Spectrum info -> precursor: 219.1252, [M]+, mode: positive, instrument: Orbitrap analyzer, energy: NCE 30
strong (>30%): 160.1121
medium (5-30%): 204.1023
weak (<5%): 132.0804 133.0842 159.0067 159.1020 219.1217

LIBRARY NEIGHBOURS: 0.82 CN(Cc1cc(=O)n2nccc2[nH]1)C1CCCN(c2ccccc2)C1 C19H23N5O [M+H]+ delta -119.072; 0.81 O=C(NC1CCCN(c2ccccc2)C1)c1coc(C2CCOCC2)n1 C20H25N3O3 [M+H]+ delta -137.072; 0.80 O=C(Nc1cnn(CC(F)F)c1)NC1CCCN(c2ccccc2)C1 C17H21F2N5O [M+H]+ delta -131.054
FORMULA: C13H17NO2
FRAGMENTS: 204.1023 C12H14NO2+, 160.1121 C11H14N+
GROUPS: carboxylic acid, aniline nitrogen, benzene ring
SMILES: CC(CC(=O)O)N1CCCc2ccccc21
